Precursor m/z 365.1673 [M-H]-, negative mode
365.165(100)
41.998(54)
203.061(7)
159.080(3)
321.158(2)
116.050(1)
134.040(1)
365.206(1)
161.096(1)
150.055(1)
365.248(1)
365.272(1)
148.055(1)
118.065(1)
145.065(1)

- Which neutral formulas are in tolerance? C22H23FN2O2 (+0.6 ppm), C15H31N2O4PS (+1.0 ppm), C17H24ClFN6 (+2.9 ppm), C25H22N2O (+3.7 ppm), C17H23F5N2O (+4.2 ppm); 32 CHNOPSFCl formulas within 5 ppm
- What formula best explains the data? C22H23FN2O2
- Are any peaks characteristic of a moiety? 41.998 = cyanate
- Identify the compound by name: N-[2-(5-fluoro-1H-indol-3-yl)ethyl]-4-phenyltetrahydro-2H-pyran-4-carboxamide
- Enter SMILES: O=C(NCCc1c[nH]c2ccc(F)cc12)C1(c2ccccc2)CCOCC1
- MS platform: Orbitrap ID-X, MSn scans merged into one pseudo-MS2
- CE: merged NCE 20/40/45/60
